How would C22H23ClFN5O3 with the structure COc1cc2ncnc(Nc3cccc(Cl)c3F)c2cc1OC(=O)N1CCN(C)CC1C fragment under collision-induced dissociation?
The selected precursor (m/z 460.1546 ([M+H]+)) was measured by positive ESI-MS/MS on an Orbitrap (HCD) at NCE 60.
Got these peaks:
[141.102,100%] [C7H13N2O+] [85.076,42%] [C4H9N2+] [72.080,16%] [C4H10N+] [70.028,13%] [C3H4NO+] [320.060,11%] [C15H12ClFN3O2+] [96.080,10%] [C6H10N+] [98.096,9%] [C6H12N+] [71.073,8%] [C4H9N+] [83.073,6%] [C5H9N+] [70.065,6%] [C4H8N+] [42.034,4%] [C2H4N+] [82.065,4%] [C5H8N+]
